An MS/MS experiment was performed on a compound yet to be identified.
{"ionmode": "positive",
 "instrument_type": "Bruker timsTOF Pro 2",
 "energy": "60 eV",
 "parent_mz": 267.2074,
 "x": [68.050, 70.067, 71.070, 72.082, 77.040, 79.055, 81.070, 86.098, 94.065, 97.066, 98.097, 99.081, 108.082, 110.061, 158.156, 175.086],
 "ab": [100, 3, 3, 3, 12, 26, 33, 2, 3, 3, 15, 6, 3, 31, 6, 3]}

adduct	[M+H]+
formula	C15H26N2O2
smiles	CCCN(Cc1c(C)noc1C)CC1CCCCO1
